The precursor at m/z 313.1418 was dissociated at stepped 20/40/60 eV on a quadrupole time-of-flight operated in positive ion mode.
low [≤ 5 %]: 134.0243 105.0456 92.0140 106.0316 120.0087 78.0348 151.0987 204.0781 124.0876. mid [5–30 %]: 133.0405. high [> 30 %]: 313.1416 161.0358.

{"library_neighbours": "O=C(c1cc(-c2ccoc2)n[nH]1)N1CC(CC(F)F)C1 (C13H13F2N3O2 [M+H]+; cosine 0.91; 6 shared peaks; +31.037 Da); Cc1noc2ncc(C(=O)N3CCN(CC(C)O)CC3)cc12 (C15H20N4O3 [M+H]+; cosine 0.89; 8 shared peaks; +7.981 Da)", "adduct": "[M+H]+", "neutral_mass": "312.1335", "formula": "C15H16N6O2", "fragments": "161.0358 C8H5N2O2+; 133.0405 C7H5N2O+; 105.0456 C6H5N2+", "name": "3-ethyl-7-{3-methyl-[1,2]oxazolo[5,4-b]pyridine-5-carbonyl}-5H,6H,7H,8H-[1,2,4]triazolo[4,3-a]pyrazine", "smiles": "CCc1nnc2n1CCN(C(=O)c1cnc3onc(C)c3c1)C2"}
